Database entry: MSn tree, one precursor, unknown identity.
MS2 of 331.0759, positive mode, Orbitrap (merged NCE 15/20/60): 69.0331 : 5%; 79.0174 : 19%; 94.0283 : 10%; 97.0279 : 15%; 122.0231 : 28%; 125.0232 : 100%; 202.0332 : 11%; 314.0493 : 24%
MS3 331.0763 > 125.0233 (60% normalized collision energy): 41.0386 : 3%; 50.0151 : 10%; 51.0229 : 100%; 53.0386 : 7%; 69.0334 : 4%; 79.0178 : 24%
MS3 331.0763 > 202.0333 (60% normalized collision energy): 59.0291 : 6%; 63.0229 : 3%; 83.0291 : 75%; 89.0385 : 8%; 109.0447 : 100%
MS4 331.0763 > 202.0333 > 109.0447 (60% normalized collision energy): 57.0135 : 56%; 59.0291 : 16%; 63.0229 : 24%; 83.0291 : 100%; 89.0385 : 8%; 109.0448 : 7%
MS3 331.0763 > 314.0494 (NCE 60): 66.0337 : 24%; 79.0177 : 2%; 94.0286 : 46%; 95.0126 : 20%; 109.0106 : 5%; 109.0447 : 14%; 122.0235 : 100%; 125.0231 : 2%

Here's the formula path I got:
C13H16FN2O5S+ -(C7H11FN2O2S)-> C6H5O3+
C13H16FN2O5S+ -(C5H7NO3)-> C8H9FNO2S+ -(CH3NO2S)-> C7H6F+
C13H16FN2O5S+ -(H3N)-> C13H13FNO5S+
1. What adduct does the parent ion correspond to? [M+NH4]+
2. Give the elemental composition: C13H12FNO5S
3. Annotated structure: Cc1cc(F)ccc1S(=O)(=O)NCc1ccc(C(=O)O)o1
